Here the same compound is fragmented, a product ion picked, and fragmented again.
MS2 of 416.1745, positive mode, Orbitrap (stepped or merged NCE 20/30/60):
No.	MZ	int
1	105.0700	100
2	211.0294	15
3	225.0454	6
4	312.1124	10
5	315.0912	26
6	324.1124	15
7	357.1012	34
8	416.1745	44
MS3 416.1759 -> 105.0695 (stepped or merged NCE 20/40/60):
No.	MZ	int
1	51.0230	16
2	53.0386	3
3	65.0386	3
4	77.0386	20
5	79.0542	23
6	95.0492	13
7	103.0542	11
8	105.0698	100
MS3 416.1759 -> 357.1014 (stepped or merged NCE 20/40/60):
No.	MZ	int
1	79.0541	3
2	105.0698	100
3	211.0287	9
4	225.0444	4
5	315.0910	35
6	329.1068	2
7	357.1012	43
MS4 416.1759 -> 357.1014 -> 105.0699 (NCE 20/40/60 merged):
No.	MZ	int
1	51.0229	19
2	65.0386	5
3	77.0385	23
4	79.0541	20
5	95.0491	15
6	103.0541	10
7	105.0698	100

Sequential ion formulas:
C20H26N5O3S+ -(C12H17N5O3S)-> C8H9+
C20H26N5O3S+ -(C3H9N)-> C17H17N4O3S+ -(C9H8N4O3S)-> C8H9+
Q: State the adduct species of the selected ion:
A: [M+H]+
Q: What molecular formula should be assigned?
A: C20H25N5O3S
Q: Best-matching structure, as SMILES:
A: O=C(CSc1nc2c(c(=O)n(Cc3ccc(C)cc3)c(=O)n2C)n1C)NCCC
